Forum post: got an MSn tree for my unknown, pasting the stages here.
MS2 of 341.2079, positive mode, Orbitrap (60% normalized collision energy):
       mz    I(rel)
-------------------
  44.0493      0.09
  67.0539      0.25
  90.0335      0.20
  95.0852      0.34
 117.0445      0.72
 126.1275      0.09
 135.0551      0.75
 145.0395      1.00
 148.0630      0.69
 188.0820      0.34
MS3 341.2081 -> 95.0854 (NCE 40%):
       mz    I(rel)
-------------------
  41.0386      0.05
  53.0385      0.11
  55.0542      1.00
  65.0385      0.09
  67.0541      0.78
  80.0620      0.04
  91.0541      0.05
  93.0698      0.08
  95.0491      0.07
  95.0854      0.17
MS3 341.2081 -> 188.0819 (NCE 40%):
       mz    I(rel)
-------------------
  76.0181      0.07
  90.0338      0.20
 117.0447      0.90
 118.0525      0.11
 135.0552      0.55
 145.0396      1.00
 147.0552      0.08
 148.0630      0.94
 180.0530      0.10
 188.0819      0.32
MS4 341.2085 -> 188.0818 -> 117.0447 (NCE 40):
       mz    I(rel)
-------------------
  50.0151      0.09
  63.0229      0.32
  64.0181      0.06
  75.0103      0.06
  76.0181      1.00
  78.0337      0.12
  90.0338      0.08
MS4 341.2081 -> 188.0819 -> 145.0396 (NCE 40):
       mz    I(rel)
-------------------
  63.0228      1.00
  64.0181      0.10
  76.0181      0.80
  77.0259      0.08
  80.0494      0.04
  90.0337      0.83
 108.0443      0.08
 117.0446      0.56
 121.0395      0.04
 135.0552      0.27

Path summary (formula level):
C18H25N6O+ -(C11H14N6O)-> C7H11+
C18H25N6O+ -(C8H15N3)-> C10H10N3O+ -(C3H5NO)-> C7H5N2+
C18H25N6O+ -(C8H15N3)-> C10H10N3O+ -(C2H5N)-> C8H5N2O+
Question: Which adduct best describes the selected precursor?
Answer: [M+H]+
Question: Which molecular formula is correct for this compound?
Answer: C18H24N6O
Question: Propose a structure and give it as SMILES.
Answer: CN1CCN(C(=O)c2cncc(-n3ccnn3)c2)C2(CCCCC2)C1
